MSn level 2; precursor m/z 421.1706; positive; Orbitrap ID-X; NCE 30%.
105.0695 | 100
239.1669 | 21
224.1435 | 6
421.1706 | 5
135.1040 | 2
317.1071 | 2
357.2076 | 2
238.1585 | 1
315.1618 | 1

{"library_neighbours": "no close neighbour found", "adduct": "[M+H]+", "formula": "C23H24N4O2S", "fragments": "239.1669 C17H21N+; 224.1435 C16H18N+; 105.0695 C8H9+", "smiles": "Cc1ccccc1CN(c1ccc(C(C)C)cc1)S(=O)(=O)c1cccn2cnnc12"}
